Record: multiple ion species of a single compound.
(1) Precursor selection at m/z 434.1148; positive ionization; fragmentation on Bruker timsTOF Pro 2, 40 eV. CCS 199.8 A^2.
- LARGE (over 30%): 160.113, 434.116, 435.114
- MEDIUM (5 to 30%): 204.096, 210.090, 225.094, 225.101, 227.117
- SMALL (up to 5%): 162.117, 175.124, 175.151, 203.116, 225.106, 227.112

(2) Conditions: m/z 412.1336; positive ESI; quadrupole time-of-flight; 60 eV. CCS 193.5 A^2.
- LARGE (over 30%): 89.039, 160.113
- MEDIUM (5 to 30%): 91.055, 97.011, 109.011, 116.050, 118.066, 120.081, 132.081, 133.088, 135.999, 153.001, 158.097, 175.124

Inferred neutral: 411.1256 from 434.1148 as [M+Na]+; 411.1263 from 412.1336 as [M+H]+
formula: C21H21N3O4S
fragments: from the [M+H]+ precursor, 175.124 C11H15N2+; 160.113 C11H14N+; 118.066 C8H8N+; 116.050 C8H6N+; 89.039 C7H5+
smiles: Cc1ccc(N2CCCC(NS(=O)(=O)c3ccccc3-c3ccno3)C2=O)cc1
